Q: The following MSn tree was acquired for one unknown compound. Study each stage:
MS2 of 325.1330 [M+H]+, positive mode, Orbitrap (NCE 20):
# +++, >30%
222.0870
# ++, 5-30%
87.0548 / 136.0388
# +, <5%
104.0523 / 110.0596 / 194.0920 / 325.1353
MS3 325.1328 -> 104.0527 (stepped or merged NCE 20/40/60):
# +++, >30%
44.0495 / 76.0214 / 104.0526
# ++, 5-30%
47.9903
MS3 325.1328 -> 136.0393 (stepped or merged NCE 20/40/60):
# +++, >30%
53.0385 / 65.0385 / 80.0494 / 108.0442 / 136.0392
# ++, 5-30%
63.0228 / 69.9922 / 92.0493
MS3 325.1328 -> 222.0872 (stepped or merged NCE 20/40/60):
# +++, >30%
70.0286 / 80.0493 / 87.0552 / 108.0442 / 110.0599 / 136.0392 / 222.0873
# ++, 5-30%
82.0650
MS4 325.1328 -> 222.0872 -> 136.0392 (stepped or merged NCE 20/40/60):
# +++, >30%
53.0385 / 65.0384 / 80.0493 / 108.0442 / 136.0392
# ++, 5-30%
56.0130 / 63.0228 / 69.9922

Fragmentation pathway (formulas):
C14H21N4O3S+ -(C10H11N3O3)-> C4H10NS+
C14H21N4O3S+ -(C7H15N3OS)-> C7H6NO2+
C14H21N4O3S+ -(C4H9NS)-> C10H12N3O3+ -(C3H6N2O)-> C7H6NO2+
{"formula": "C14H20N4O3S", "smiles": "O=C1NCCN1C(=O)NCC(c1ccco1)N1CCSCC1"}
